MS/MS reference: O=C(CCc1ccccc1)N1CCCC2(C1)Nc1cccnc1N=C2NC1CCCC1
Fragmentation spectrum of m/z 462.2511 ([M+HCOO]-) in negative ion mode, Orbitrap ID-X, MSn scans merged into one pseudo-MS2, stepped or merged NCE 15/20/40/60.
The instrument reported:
• 44.9976 : 129
• 108.0563 : 24
• 118.0407 : 33 = C6H4N3-
• 144.0567 : 34 = C8H6N3-
• 162.0913 : 40 = C10H12NO-
• 170.0721 : 49 = C10H8N3-
• 171.0675 : 31 = C9H7N4-
• 199.0983 : 276 = C11H11N4-
• 227.1300 : 23 = C13H15N4-
• 241.1451 : 42 = C14H17N4-
• 284.1871 : 1000 = C16H22N5-
• 331.1555 : 28 = C20H19N4O-
• 416.2455 : 852 = C25H30N5O-
